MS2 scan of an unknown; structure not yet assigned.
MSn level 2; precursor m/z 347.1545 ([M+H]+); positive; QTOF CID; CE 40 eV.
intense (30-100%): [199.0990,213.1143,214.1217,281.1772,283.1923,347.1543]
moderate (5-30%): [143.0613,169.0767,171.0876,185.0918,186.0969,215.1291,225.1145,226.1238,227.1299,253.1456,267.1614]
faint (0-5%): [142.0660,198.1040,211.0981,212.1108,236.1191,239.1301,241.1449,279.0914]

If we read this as [M+H]+, the neutral should be 347.1545 - 1.0073 = 346.1472 Da.
69 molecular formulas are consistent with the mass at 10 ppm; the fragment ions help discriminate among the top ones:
C14H23FN4O3S -0.8 ppm, 77%
C17H22N4O2S +2.5 ppm, 96%
C15H24FN2O4P +4.2 ppm, 75%
C9H26N6O4S2 +4.4 ppm, 85%
With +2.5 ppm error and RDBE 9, C17H22N4O2S fits the fragments better than the alternatives.
Assign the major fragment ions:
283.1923 C17H23N4+, loss of sulfur dioxide (O2S)
281.1772 C17H21N4+, loss of H2O2S
267.1614 C16H19N4+, loss of CH4O2S
253.1456 C15H17N4+, loss of C2H6O2S
227.1299 C13H15N4+, loss of C4H8O2S
225.1145 C13H13N4+, loss of C4H10O2S
215.1291 C12H15N4+, loss of C5H8O2S
213.1143 C12H13N4+, loss of C5H10O2S
199.0990 C11H11N4+, loss of C6H12O2S
The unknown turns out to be 7,7-dimethyl-4-[6-(phenylamino)pyrimidin-4-yl]-1lambda6,4-thiazepane-1,1-dione; its formula is C17H22N4O2S and its SMILES is CC1(C)CCN(c2cc(Nc3ccccc3)ncn2)CCS1(=O)=O.
